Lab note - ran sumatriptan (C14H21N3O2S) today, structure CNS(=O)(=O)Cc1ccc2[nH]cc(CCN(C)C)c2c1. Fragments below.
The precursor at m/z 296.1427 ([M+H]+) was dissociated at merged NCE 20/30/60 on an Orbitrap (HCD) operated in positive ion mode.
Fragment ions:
ABUNDANT, over 30%:
58.0650
LESS ABUNDANT, 5 to 30%:
156.0809 / 157.0887 / 158.0965 / 201.1389 / 251.0851 / 296.1432
LOW ABUNDANCE, up to 5%:
42.0338
